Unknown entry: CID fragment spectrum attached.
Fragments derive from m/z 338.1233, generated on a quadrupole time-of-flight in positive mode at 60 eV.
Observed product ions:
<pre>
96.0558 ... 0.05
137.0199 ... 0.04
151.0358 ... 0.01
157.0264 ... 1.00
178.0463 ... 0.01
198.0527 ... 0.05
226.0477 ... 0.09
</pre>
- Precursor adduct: [M+H]+
- Candidate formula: C15H14F3N5O
- Proposed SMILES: FC(F)(F)c1ccc2c(c1)cc(C(=O)NCCc1nnc[nH]1)n2C
